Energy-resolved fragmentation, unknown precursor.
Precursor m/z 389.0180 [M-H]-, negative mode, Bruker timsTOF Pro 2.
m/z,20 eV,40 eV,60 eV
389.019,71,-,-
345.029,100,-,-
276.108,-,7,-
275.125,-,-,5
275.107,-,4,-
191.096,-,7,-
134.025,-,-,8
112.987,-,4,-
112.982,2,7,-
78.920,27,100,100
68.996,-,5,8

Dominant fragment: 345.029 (C13H18BrN2O2S-) at low energy, 78.920 (Br-) at high energy.
Q: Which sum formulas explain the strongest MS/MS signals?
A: 345.029 C13H18BrN2O2S-, 78.920 Br-
Q: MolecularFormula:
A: C14H19BrN2O4S
Q: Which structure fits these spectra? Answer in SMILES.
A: CN(C)C1CCCN(S(=O)(=O)c2cc(Br)cc(C(=O)O)c2)C1
